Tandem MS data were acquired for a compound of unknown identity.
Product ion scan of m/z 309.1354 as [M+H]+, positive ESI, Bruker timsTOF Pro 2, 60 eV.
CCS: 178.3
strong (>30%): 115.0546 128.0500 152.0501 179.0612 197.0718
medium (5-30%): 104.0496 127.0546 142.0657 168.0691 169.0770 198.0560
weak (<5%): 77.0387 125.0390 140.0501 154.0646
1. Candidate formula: C17H16N4O2
2. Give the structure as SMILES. O=C(NCCn1ccnc1)c1ccc(-c2ccccc2)[nH]c1=O
